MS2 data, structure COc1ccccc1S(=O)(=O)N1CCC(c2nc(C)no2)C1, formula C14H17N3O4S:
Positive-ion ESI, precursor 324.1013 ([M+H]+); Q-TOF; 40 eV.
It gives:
77.0390 100 C6H5+
79.0546 31 C6H7+
83.0242 7 C3H3N2O+
95.0494 11 C6H7O+
118.9913 3
123.0443 20
152.0825 3 C7H10N3O+
171.0115 22 C7H7O3S+
CCS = 167.6
